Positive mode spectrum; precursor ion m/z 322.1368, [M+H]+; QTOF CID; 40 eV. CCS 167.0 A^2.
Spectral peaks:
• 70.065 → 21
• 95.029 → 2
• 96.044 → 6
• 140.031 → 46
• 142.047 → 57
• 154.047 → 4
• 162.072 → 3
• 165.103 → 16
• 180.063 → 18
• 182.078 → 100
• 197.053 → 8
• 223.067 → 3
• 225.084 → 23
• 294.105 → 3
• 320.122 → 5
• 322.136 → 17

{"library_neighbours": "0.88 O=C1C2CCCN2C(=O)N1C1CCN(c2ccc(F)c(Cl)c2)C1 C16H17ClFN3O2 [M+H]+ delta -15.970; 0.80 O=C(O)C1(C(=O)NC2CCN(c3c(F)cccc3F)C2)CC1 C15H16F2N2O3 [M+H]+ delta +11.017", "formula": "C16H17F2N3O2", "groups": "imide, aniline nitrogen, urea, benzene ring, pyrrolidine, aryl fluoride", "smiles": "O=C1C2CCCN2C(=O)N1C1CCN(c2c(F)cccc2F)C1"}
